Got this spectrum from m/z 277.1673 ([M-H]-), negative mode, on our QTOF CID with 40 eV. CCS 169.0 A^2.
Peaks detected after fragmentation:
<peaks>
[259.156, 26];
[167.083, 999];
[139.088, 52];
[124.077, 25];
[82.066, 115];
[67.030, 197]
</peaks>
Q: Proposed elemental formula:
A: C14H22N4O2
Q: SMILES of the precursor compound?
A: C1CCCC(C(N)=O)C1NC(=O)c1ccnn1C(C)C
Q: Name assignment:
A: N-(2-carbamoylcyclohexyl)-1-(propan-2-yl)-1H-pyrazole-5-carboxamide
